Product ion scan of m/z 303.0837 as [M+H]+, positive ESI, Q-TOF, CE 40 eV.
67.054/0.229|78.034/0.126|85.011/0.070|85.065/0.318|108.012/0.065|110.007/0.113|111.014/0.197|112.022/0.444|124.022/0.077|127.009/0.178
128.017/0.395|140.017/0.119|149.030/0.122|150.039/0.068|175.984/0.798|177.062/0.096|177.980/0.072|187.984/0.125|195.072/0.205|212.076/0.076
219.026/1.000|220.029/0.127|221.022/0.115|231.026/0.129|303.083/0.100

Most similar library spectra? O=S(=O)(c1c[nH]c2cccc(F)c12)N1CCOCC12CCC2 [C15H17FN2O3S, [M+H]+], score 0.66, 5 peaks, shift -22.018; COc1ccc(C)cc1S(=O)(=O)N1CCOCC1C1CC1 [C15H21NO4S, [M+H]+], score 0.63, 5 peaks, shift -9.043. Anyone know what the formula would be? C12H18N2O3S2. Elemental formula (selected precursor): C12H19N2O3S2+. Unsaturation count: 5. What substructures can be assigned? sulfonamide; thioether; pyridine. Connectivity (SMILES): O=S(=O)(c1ccc(SCC2CCCO2)nc1)N(C)C.
